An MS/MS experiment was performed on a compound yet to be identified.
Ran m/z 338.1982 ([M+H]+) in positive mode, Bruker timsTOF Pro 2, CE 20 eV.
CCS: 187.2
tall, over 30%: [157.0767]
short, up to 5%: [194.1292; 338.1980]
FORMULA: C19H23N5O
SMILES: n1cc(Cn2nccc2NCC2CCOCC2)cn1-c1ccccc1
NAME: N-[(oxan-4-yl)methyl]-1-[(1-phenyl-1H-pyrazol-4-yl)methyl]-1H-pyrazol-5-amine
